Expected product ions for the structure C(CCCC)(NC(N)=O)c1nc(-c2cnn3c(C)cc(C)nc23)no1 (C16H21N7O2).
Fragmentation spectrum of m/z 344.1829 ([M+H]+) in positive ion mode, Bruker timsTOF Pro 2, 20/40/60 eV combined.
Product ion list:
over 30%:
301.177; 188.094; 86.097; 134.072; 129.103
5 to 30%:
161.083; 107.061; 344.183
